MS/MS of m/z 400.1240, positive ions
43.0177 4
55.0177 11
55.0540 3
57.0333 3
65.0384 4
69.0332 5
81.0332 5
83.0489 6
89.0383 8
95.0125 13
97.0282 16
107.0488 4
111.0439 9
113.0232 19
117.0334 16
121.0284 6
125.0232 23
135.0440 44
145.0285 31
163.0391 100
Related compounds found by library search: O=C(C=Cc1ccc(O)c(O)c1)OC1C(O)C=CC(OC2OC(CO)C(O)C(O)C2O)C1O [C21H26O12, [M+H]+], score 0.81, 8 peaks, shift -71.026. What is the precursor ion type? [M+NH4]+. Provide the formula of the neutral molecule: C17H18O10. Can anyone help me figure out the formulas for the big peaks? 163.0391 C9H7O3+, 145.0285 C9H5O2+, 135.0440 C8H7O2+, 125.0232 C6H5O3+, 117.0334 C8H5O+, 113.0232 C5H5O3+, 97.0282 C5H5O2+, 95.0125 C5H3O2+. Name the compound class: Cinnamic acids and derivatives / Hydroxycinnamic acids and derivatives. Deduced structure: OC(=O)C1=CC(O)C(OC(=O)C=Cc2ccc(O)c(O)c2)C(C(O)CO)O1. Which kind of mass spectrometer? Orbitrap ID-X. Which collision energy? NCE 60.
